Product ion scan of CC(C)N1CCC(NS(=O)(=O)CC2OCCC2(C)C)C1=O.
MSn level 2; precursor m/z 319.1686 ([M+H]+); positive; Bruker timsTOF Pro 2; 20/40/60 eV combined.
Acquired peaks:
Big peaks [30-100%]: 143.1184 [C7H15N2O+] 319.1693 [C14H27N2O4S+]. Mid-size peaks [5-30%]: 72.0814 [C4H10N+] 95.0860 [C7H11+] 113.0965 [C7H13O+] 189.0695 [C7H13N2O2S+]. Small peaks [0-5%]: 67.0549 [C5H7+] 93.0703 [C7H9+] 99.0557 [C4H7N2O+] 99.0811 [C6H11O+] 141.1027 [C7H13N2O+].
